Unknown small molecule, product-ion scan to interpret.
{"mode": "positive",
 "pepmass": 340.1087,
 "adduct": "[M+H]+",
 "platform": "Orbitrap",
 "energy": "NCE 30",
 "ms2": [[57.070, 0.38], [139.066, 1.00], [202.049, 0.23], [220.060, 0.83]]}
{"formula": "C18H14FN3O3", "smiles": "Cn1c(=O)c(C(=O)NN=Cc2cccc(F)c2)c(O)c2ccccc21"}
